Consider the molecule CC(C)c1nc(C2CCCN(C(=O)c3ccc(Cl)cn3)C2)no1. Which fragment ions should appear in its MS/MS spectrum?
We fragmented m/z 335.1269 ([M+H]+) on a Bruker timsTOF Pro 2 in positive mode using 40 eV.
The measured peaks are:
| m/z | rel. int. | ion |
|---|---|---|
| 111.996 | 100 | C5H3ClN+ |
| 139.991 | 51 | C6H3ClNO+ |
| 247.076 | 35 | C12H12ClN4+ |
| 265.086 | 31 | C12H14ClN4O+ |
| 109.077 | 21 | C6H9N2+ |
| 236.059 | 7 |  |
| 130.006 | 4 |  |
| 248.059 | 3 |  |
